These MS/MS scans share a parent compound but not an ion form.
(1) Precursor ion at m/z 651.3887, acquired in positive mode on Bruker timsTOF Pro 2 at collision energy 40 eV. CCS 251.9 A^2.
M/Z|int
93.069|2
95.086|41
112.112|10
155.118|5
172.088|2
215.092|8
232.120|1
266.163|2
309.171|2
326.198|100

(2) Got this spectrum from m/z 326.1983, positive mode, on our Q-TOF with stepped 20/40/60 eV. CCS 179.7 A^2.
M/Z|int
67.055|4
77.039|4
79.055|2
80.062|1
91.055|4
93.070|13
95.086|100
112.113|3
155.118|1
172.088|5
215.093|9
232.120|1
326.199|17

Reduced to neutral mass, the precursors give 325.1907 from 651.3887 as [2M+H]+, 325.1910 from 326.1983 as [M+H]+.
Q: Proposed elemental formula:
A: C18H23N5O
Q: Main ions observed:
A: from the [2M+H]+ precursor, 326.198 C18H24N5O+; 215.092 C11H11N4O+; 155.118 C8H15N2O+; 112.112 C7H14N+; 95.086 C7H11+
Q: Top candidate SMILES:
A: c1(C(C)NC(=O)NC(C2CC2)C2CC2)cccc(-n2cncn2)c1
